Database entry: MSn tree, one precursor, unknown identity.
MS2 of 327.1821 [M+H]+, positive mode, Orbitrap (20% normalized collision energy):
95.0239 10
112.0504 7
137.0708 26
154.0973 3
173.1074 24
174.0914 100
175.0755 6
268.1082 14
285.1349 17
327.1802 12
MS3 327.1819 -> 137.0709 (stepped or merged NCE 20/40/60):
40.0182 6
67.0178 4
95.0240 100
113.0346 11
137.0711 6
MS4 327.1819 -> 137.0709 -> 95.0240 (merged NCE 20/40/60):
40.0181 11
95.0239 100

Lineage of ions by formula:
C18H23N4O2+ -(C11H14N2O)-> C7H9N2O+ -(C3H6)-> C4H3N2O+
Neutral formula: C18H22N4O2. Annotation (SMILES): CC(C)n1nccc1C(=O)NC1CCC(=O)NC1c1ccccc1.
